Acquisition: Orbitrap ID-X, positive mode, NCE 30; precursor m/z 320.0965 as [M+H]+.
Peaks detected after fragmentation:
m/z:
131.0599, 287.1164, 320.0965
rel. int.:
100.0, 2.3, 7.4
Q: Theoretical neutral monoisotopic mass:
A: 319.0892
Q: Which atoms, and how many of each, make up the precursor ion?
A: C17H14N5S+
Q: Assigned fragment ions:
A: 131.0599 C8H7N2+
Q: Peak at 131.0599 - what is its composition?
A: C8H7N2+
Q: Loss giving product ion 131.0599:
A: C9H7N3S
Q: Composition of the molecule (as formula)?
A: C17H13N5S
Q: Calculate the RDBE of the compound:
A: 14
Q: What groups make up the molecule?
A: thioether, pyridine, imidazole
Q: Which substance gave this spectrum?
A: 3-[({imidazo[1,2-a]pyridin-2-yl}methyl)sulfanyl]-6-(pyridin-3-yl)pyridazine
Q: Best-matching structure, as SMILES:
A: c1c(CSc2ccc(-c3cccnc3)nn2)nc2ccccn12
